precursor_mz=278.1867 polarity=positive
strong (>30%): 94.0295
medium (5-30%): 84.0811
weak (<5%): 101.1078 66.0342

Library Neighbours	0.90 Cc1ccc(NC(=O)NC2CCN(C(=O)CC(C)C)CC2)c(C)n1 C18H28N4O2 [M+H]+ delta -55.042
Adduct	[M+H]+
Neutral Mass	277.1790
Candidate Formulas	C8H23N9S (-1.0 ppm), C15H23N3O2 (+1.4 ppm), C12H24FN3O3 (-2.7 ppm), C14H28ClNO2 (-5.2 ppm), C8H20FN9O (+7.0 ppm); 7 CHNOPSFCl formulas within 10 ppm
Formula	C15H23N3O2
Fragments	101.1078 C5H13N2+; 94.0295 C5H4NO+; 84.0811 C5H10N+
Smiles	CC(C)CC(=O)N1CCC(NC(=O)c2cc[nH]c2)CC1
Instrument	Bruker timsTOF Pro 2
Collision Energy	40 eV
Ccs	167.0
